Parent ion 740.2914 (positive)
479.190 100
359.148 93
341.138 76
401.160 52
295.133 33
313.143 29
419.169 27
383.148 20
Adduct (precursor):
[M+NH4]+
Computed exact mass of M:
722.2575
Proposed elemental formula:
C38H42O14
Q: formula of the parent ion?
C38H46NO14+
Biosynthetic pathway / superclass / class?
Terpenoids / Diterpenoids
Output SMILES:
C=C1C(OC(=O)c2ccccc2)C(O)C(=O)C(C)(C)C2OC2C(C)C(=O)C2(OC(C)=O)C(C1OC(=O)c1ccccc1)C(OC(C)=O)C(C)(O)C2O
Name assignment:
Kansuinine B
Usual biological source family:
Euphorbiaceae
Instrument:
Orbitrap ID-X
CE:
15% (normalized)
